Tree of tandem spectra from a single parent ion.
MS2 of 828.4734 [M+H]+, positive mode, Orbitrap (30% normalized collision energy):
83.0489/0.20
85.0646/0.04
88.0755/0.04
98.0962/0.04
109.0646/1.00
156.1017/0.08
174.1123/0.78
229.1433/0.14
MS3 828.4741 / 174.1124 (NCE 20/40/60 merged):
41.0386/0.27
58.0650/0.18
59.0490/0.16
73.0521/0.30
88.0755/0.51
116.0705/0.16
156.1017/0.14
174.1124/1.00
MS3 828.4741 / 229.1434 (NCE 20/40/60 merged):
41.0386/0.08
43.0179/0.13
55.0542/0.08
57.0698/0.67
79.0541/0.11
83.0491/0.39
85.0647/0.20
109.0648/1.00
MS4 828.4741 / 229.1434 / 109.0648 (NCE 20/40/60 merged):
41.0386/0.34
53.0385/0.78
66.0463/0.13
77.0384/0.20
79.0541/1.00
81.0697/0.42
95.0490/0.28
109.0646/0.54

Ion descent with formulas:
C42H70NO15+, minus C34H54O12 gives C8H16NO3+
C42H70NO15+, minus C30H49NO11 gives C12H21O4+, minus C5H12O3 gives C7H9O+
Give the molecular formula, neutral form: C42H69NO15. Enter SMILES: COC1C(OC(C)=O)CC(=O)OC(C)CC=CC=CC(O)C(C)CC(CC=O)C1OC1OC(C)C(OC2CC(C)(O)C(OC(=O)CC(C)C)C(C)O2)C(N(C)C)C1O. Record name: josamycin.
